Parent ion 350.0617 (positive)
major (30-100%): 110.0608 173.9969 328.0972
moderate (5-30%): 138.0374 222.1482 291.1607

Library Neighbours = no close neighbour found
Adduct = [M+H]+
Neutral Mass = 349.0539
Formula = C17H16ClNO3S
Precursor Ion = C17H17ClNO3S+
Fragments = 138.0374 C7H8NS+; 110.0608 C6H8NO+
Rdbe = 10
Smiles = O=C(O)c1ccc(CCC(=O)N2CCc3sc(Cl)cc3C2)cc1
Instrument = Bruker timsTOF Pro 2
Collision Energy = 20 eV
Ccs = 260.2
